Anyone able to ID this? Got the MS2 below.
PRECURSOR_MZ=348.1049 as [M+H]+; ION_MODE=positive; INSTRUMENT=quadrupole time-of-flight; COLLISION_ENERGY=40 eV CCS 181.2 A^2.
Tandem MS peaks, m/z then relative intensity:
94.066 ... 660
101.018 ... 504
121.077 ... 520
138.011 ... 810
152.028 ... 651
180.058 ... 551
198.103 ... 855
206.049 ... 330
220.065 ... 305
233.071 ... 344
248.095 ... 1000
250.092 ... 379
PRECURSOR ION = C16H19ClN5S+
FRAGMENTS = 248.095 C13H15ClN3+, 198.103 C12H12N3+, 94.066 C6H8N+
FORMULA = C16H18ClN5S
RDBE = 10
GROUPS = benzene ring; pyrazole; aryl chloride
SMILES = Cc1nnc(CNc2cnn(-c3ccccc3Cl)c2C(C)C)s1
